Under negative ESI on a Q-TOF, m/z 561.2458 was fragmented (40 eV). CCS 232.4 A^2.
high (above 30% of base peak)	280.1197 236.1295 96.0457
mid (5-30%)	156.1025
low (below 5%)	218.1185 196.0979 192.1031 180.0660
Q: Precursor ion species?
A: [2M-H]-
Q: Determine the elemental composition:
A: C14H19NO5
Q: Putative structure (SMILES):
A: CC1CCC(CCC(=O)NCc2ccc(C(=O)O)o2)O1
